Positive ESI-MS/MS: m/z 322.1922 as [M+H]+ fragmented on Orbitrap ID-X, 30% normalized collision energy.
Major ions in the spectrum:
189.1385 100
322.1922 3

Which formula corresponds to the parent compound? C20H23N3O
Top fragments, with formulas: 189.1385 C12H17N2+
Degrees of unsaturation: 11
Annotated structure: C1CCN=C1N(C(=O)Nc1ccccc1C)c1ccc(C)c(C)c1
